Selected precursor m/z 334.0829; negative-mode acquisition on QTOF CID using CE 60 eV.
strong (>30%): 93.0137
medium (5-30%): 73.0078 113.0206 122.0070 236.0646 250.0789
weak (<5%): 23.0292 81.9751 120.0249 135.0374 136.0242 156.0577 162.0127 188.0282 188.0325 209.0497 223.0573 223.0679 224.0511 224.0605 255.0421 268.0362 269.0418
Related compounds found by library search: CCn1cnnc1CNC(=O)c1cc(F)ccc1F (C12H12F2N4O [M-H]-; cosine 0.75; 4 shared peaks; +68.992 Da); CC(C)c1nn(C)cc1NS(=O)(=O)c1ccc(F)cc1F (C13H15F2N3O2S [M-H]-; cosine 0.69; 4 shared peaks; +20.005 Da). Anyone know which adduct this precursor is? [M-H]-. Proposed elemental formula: C16H15F2N3OS. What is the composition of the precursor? C16H14F2N3OS-. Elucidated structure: Cc1nc(NC(CO)c2ccc(F)cc2F)c2c(C)csc2n1.
